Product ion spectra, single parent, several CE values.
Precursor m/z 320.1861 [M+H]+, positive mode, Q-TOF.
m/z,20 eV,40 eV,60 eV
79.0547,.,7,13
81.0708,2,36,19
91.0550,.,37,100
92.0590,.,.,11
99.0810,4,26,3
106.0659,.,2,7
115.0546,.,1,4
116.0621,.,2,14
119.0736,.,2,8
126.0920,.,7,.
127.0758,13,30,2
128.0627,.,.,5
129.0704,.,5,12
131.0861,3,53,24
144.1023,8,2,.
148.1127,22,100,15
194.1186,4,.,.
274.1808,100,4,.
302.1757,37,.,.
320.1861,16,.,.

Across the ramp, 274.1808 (C17H24NO2+) is the base peak at the low end and 91.0550 (C7H7+) at the high end.
{"formula": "C18H25NO4", "smiles": "CCC(CNC(=O)C1CCOC(C)C1)(C(=O)O)c1ccccc1"}
